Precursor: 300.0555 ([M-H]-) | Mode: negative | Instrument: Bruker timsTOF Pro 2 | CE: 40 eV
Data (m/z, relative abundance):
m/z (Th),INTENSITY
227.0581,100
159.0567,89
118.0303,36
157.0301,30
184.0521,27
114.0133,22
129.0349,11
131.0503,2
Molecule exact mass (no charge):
301.0633
Parent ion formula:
C13H10N5O2S-
Annotated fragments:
184.0521 C10H6N3O-; 159.0567 C9H7N2O-; 114.0133 C3H4N3S-
Which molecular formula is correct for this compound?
C13H11N5O2S
Proposed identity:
3-(2-hydroxyphenyl)-N-(5-methyl-1,3,4-thiadiazol-2-yl)-1H-pyrazole-5-carboxamide
Putative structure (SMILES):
Cc1nnc(NC(=O)c2cc(-c3ccccc3O)n[nH]2)s1
